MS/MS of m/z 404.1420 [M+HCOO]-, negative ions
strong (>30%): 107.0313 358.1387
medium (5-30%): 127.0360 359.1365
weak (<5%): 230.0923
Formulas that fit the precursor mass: C13H21N5O7 (-0.8 ppm), C19H19F2N3O2 (-2.0 ppm), C14H28ClFNO4P (+2.6 ppm); 70 CHNOPSFCl formulas within 10 ppm
Molecular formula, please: C19H19F2N3O2
SMILES: c1cc(C2C(CNC(=O)c3cc(C)c(F)cc3F)CC(=O)N2C)ccn1
MS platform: Bruker timsTOF Pro 2
CE: 20/40/60 eV combined
Collision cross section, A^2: 190.2
